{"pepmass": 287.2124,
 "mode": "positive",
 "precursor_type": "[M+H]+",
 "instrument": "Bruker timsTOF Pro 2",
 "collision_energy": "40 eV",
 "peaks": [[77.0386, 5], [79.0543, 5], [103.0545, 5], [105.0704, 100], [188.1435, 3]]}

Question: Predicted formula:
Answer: C18H26N2O
Question: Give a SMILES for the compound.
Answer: Cc1ccccc1CNC1(C(=O)NCC2CC2)CCCC1
